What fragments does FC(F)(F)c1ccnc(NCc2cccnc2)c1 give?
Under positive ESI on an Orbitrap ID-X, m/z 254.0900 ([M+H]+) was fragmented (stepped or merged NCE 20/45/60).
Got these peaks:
>30%: [92.0494 [C6H6N+], 93.0573 [C6H7N+], 254.0900 [C12H11F3N3+]]
5-30%: [65.0385, 80.0494 [C5H6N+], 237.0636 [C12H8F3N2+]]
<5%: [164.0320, 168.0684 [C11H8N2+], 175.0481 [C7H6F3N2+], 194.0714 [C12H8N3+]]
